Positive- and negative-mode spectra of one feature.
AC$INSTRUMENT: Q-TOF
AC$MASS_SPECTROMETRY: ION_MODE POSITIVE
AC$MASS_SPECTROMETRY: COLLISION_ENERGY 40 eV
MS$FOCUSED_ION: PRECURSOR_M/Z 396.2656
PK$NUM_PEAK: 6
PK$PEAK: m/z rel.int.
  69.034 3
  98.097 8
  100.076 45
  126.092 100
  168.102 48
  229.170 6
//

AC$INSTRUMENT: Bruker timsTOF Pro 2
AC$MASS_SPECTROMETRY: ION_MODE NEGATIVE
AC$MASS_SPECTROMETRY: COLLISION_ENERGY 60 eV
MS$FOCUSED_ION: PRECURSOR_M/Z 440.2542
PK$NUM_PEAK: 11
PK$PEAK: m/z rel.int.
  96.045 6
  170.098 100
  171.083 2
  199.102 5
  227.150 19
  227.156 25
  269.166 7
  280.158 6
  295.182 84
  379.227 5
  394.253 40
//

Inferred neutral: 395.2583 from 396.2656 as [M+H]+; 395.2560 from 440.2542 as [M+HCOO]-
Formula: C24H33N3O2
Fragments: from the [M+H]+ precursor, 229.170 C15H21N2+; 168.102 C9H14NO2+; 126.092 C7H12NO+; 100.076 C5H10NO+; 98.097 C6H12N+
Smiles: CCc1cccc2c(C3CCN(C(=O)CC(C)N4CCCCC4=O)CC3)c[nH]c12
